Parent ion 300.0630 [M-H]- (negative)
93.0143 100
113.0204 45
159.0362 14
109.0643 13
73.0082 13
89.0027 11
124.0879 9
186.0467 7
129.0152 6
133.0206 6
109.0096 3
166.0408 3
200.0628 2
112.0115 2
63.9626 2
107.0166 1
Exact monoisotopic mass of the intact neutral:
301.0697
Chemical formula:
C12H13F2N3O2S
Assigned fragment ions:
124.0879 C6H10N3-, 113.0204 C6H3F2-, 93.0143 C6H2F-, 73.0082 C6H-
Can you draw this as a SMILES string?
Cc1nn(C)c(NS(=O)(=O)c2cc(F)ccc2F)c1C
Which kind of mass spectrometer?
Bruker timsTOF Pro 2
Energy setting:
60 eV
Collision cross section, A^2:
159.5
